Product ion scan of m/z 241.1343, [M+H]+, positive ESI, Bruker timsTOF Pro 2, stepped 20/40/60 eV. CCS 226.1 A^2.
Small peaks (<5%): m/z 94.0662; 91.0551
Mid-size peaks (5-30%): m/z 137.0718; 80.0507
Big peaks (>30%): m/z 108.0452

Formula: C15H16N2O
Smiles: Cc1cc(C(=O)N2CCC2c2ccccc2)c[nH]1
